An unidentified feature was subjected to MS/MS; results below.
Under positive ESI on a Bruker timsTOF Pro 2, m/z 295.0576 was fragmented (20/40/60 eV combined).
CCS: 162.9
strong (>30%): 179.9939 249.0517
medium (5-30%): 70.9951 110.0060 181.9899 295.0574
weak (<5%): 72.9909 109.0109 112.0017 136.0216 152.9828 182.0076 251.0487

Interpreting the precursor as [M+H]+ gives M = 295.0576 - 1.0073, i.e. 294.0503 Da.
Accurate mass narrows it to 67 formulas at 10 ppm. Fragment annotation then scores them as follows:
C7H13F3N2O5S +2.0 ppm, 82%
C13H14N2O2S2 +2.2 ppm, 91%
C9H10F3N4O2P +3.3 ppm, 72%
The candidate C13H14N2O2S2 wins on explained fragment intensity; error +2.2 ppm, RDBE 8.
Subformula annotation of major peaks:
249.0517 C12H13N2S2+, loss of formic acid (or H2O + CO) (CH2O2)
179.9939 C8H6NS2+, loss of C5H9NO2
110.0060 C5H4NS+, loss of C8H11NO2S
Assigned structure O=C(O)C1CCCN1Cc1csc(-c2cccs2)n1; molecular formula C13H14N2O2S2.
